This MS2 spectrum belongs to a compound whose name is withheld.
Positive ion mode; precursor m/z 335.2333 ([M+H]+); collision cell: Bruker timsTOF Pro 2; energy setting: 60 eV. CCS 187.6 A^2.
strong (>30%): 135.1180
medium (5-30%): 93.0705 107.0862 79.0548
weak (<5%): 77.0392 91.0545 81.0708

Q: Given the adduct [M+H]+, what is the neutral mass? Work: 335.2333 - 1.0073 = 334.2260 Da.
Formula: C19H30N2O3, +1.1 ppm, RDBE 6 (one of 16 candidates at 10 ppm).
Which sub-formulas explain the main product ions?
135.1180 C10H15+, loss of C9H16N2O3
107.0862 C8H11+, loss of C11H20N2O3
93.0705 C7H9+, loss of C12H22N2O3
81.0708 C6H9+, loss of C13H22N2O3
79.0548 C6H7+, loss of C13H24N2O3
Hit: 2-[4-(adamantane-1-carbonyl)piperazin-1-yl]butanoic acid, C19H30N2O3, CCC(C(=O)O)N1CCN(C(=O)C23CC4CC(CC(C4)C2)C3)CC1
